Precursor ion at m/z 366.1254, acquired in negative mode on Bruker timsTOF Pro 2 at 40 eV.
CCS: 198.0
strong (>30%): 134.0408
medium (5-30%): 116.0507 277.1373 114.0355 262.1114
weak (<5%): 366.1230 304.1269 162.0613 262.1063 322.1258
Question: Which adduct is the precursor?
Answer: [M-H]-
Question: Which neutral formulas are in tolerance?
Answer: C20H18FN3O3 (-1.5 ppm), C13H15F2N9O2 (+2.7 ppm), C9H21ClF3N7O3 (-5.4 ppm), C12H17N9O5 (-7.0 ppm), C16H22FN5S2 (+7.1 ppm); 89 CHNOPSFCl formulas within 10 ppm
Question: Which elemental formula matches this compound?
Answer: C20H18FN3O3
Question: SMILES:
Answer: CC(NC(=O)c1cc2cc(F)ccc2[nH]1)c1cccc(N2CCOC2=O)c1
